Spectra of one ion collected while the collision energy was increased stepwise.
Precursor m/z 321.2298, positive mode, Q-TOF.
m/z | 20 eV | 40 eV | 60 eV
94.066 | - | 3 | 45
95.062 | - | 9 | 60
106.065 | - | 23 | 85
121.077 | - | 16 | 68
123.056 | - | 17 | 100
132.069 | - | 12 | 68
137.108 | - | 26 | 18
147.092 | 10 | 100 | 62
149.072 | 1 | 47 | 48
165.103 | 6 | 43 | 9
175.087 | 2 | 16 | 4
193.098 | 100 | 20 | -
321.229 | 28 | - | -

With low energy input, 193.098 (C10H13N2O2+) is the prominent product ion; with high energy input, 123.056 (C6H7N2O+) is.
{"adduct": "[M+H]+", "formula": "C17H28N4O2", "smiles": "CCN1CCN(C(=O)c2cn(C)nc2C2CCOCC2)C(C)C1"}
